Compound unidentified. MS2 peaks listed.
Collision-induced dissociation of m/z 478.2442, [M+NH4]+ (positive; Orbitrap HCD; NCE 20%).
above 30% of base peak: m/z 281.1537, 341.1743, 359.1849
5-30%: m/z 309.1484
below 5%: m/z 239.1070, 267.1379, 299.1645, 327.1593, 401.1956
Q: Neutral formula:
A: C25H32O8
Q: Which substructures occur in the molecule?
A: ester; ketone; phenol; methoxy; benzene ring
Q: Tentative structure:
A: c12cc(C(C)C)cc(O)c1C1(C)C(OC(C)=O)CCC(C)(C(=O)OC)C1C(OC(C)=O)C2=O
